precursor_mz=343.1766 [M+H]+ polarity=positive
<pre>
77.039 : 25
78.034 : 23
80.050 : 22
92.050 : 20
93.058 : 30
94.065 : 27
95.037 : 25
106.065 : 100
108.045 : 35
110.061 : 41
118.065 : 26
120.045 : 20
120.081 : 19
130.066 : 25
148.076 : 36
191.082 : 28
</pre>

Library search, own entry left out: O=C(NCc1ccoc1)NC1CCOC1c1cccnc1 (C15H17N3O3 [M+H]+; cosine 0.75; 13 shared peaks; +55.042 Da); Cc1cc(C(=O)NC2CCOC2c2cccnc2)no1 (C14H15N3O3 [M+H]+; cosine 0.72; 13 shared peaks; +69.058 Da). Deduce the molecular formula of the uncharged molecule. C18H22N4O3. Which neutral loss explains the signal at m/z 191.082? C8H12N2O. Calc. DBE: 10. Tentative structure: COc1cnccc1C(C)NC(=O)NC1CCOC1c1cccnc1. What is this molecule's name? rac-1-[1-(3-methoxypyridin-4-yl)ethyl]-3-[(2R,3S)-2-(pyridin-3-yl)oxolan-3-yl]urea. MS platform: Bruker timsTOF Pro 2. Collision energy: 60 eV. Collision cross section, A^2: 173.7.
